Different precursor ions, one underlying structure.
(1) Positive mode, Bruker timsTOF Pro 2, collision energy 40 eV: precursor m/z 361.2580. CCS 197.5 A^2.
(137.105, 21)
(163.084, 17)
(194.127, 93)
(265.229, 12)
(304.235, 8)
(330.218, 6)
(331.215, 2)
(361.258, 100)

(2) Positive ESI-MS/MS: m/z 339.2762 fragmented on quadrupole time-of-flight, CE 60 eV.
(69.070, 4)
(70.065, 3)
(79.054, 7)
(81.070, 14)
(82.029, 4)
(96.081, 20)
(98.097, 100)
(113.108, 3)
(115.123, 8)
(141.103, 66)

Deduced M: 338.2688 from 361.2580 as [M+Na]+, 338.2689 from 339.2762 as [M+H]+.
What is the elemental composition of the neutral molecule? C18H34N4O2. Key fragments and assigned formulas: from the [M+H]+ precursor, 141.103 C7H13N2O+; 115.123 C6H15N2+; 98.097 C6H12N+; 96.081 C6H10N+; 81.070 C6H9+. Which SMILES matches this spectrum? CNC(=O)NCC1CCCCN1C(=O)NCC1CCCCC1CC.
